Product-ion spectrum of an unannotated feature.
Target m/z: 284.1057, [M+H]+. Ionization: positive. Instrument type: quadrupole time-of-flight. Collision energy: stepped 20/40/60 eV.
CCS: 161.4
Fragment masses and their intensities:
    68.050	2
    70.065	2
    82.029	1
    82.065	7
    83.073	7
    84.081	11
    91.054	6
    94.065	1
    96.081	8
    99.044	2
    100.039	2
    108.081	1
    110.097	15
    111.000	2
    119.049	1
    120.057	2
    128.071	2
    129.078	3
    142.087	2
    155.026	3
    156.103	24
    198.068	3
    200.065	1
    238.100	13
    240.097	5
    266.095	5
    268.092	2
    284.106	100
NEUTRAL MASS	283.0975
PRECURSOR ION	C14H19ClNO3+
FRAGMENTS	238.100 C13H17ClNO+, 156.103 C8H14NO2+, 110.097 C7H12N+
NEUTRAL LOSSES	CH2O2 (formic acid (or H2O + CO)) to 238.100
DIAGNOSTIC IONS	84.081 = tetrahydropyridinium (piperidine type)
FORMULA	C14H18ClNO3
RDBE	6
GROUPS	carboxylic acid, tertiary amine, benzene ring, piperidine, aryl chloride
SMILES	c1ccc(Cl)c(OCCN2CCCC(C(=O)O)C2)c1
